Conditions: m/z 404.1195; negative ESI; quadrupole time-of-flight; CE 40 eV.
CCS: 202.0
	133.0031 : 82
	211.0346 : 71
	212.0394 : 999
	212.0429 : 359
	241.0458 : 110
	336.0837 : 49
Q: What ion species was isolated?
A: [M-H]-
Q: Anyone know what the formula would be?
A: C21H19N5O2S
Q: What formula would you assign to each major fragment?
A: 336.0837 C18H14N3O2S-, 241.0458 C13H9N2OS-, 211.0346 C12H7N2S-
Q: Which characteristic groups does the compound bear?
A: amide; benzene ring; thiazole; pyrimidine; alkyne
Q: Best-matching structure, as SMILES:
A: C#CCCC1(CCNC(=O)c2cnc3sc(Cc4ccccc4)cn3c2=O)N=N1
